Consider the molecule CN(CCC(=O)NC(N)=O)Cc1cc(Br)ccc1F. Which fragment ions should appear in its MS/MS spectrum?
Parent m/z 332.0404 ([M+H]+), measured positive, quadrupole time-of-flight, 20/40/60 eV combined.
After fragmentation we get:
107.030 10 C7H4F+
108.037 29 C7H5F+
186.956 100 C7H5BrF+
229.998 45 C9H10BrFN+
315.014 34 C12H13BrFN2O2+
